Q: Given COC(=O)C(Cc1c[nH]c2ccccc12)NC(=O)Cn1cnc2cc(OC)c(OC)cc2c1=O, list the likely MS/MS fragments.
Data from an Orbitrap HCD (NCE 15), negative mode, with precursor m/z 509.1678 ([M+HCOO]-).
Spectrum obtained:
| m/z | rel. int. |
|---|---|
| 334.103 | 100 |
| 463.160 | 75 |
| 205.061 | 11 |
| 302.077 | 6 |
| 44.998 | 5 |
| 431.133 | 2 |
